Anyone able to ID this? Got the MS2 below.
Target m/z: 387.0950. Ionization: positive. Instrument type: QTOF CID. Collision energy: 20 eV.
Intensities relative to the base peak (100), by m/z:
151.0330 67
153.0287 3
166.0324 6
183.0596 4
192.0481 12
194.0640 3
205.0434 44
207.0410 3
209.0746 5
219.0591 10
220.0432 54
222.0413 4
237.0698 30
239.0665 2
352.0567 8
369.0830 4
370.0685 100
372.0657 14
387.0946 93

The [M+H]+ assignment implies a neutral mass of 387.0950 - 1.0073 = 386.0877 Da.
Accurate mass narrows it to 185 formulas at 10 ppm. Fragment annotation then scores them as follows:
C13H21F2N2O5PS +0.1 ppm, 96%
C15H19FN4O3S2 -1.4 ppm, 96%
C12H17F3N4O5S +1.4 ppm, 96%
C18H18N4O2S2 +1.6 ppm, 96%
Equal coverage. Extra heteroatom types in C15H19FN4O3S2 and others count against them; C18H18N4O2S2 stands (+1.6 ppm, RDBE 12).
Peak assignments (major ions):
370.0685 C18H16N3O2S2+, loss of ammonia (H3N)
237.0698 C11H13N2O2S+, loss of C7H6N2S
220.0432 C11H10NO2S+, loss of C7H9N3S
205.0434 C10H9N2OS+, loss of C8H10N2OS
151.0330 C7H7N2S+, loss of C11H12N2O2S
Pieces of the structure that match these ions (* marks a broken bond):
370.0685 *C(=O)c1c(NC(=O)C(C)Sc2nc3ccccc3[nH]2)sc2c1CCC2
237.0698 *C(C)C(=O)Nc1sc2c(c1C(N)=O)CCC2
220.0432 *C(=O)c1c(NC(=O)C(*)C)sc2c1CCC2
205.0434 *C(=O)C(C)Sc1nc2ccccc2[nH]1
What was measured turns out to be CC(Sc1nc2ccccc2[nH]1)C(=O)Nc1sc2c(c1C(N)=O)CCC2, i.e. C18H18N4O2S2.
